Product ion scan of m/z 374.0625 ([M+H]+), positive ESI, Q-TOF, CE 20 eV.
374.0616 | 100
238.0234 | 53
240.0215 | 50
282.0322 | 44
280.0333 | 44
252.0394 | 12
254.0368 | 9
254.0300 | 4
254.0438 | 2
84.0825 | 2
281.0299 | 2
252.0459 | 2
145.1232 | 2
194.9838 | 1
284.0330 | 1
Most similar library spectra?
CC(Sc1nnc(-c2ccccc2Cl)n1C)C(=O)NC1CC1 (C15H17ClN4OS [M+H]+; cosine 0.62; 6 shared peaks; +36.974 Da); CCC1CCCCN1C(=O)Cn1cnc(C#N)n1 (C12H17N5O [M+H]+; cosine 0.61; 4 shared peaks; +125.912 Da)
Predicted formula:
C16H16BrN5O
Proposed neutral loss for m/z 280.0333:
C3H2N4
Do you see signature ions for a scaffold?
84.0825 = tetrahydropyridinium (piperidine type)
Anyone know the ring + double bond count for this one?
11
Substructure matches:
amide; nitrile; benzene ring; piperidine; aryl bromide
Proposed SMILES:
N#Cc1ncn(CC(=O)N2CCC(c3ccccc3Br)CC2)n1
